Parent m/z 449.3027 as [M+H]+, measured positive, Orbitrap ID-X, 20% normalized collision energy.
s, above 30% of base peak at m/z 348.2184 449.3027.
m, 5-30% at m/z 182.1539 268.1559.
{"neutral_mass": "448.2951", "precursor_ion": "C26H37N6O+", "fragments": "348.2184 C21H26N5+, 268.1559 C15H18N5+, 182.1539 C11H20NO+", "formula": "C26H36N6O", "rdbe": "12", "class": "Benzopyrazoles / Indazoles", "groups": "secondary amine; aniline nitrogen; benzene ring; pyrazole; pyrimidine", "smiles": "CC(C)c1c2cc(-c3ccnc(NC4CCC(NC5CCOCC5)CC4)n3)ccc2nn1C"}
